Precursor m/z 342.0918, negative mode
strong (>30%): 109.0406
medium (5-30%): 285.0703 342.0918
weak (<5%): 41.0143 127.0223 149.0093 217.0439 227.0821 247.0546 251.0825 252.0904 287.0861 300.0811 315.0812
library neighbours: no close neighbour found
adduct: [M-H]-
neutral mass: 343.0991
formula: C17H17N3O3S
groups: amide; lactam; benzene ring; thiazole
smiles: Cc1sc(NC(=O)C2CC2)nc1-c1ccc2c(c1)N(C)C(=O)CO2
instrument: Orbitrap ID-X
collision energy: NCE 45%
